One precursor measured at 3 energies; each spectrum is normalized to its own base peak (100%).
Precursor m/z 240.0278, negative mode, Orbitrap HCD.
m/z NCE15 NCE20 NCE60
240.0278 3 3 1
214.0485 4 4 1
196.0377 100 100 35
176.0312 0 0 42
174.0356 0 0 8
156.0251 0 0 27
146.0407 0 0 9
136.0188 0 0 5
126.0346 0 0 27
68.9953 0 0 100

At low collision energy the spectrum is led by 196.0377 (C10H5F3N-); at high energy, 68.9953 (CF3-) takes over.
ADDUCT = [M-H]-
FRAGMENTS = 196.0377 C10H5F3N-, 176.0312 C10H4F2N-, 156.0251 C10H3FN-, 126.0346 C9H4N-, 68.9953 CF3-
FORMULA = C11H6F3NO2
SMILES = OC(=O)c1cnc2ccccc2c1C(F)(F)F
NAME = 4-(trifluoromethyl)quinoline-3-carboxylic Acid
